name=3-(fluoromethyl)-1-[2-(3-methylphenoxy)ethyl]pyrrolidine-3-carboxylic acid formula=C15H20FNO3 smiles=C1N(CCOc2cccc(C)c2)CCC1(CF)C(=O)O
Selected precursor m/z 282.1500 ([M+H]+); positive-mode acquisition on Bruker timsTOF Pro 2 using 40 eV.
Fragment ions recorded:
Abundant [>30%] | 174.093 128.087 110.060
Less abundant [5-30%] | 110.097 91.054 101.040 108.081 95.073 83.049 135.081 99.044 96.081 82.066 156.082 102.072 107.086
Collision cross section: 167.2
